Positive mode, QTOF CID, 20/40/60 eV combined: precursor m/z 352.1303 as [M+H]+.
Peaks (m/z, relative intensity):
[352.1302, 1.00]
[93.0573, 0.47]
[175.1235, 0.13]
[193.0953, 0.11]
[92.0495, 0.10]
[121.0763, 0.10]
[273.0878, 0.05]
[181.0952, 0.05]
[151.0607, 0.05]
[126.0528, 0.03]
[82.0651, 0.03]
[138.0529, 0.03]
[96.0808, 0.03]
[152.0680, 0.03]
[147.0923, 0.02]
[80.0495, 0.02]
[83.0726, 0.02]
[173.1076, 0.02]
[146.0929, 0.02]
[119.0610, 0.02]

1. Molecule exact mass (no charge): 351.1228
2. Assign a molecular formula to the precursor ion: C14H21F3N3O2S+
3. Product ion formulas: 273.0878 C9H16F3N2O2S+; 193.0953 C8H12F3N2+; 181.0952 C7H12F3N2+; 175.1235 C11H15N2+; 126.0528 C4H7F3N+; 121.0763 C7H9N2+; 93.0573 C6H7N+; 92.0495 C6H6N+
4. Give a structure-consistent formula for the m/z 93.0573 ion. C6H7N+
5. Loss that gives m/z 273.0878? C5H5N
6. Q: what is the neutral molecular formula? C14H20F3N3O2S
7. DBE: 5
8. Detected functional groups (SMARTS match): tertiary amine, sulfonamide, pyridine, piperidine, trifluoromethyl
9. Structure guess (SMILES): CS(=O)(=O)N(CC(F)(F)F)C1CCN(Cc2ccccn2)CC1
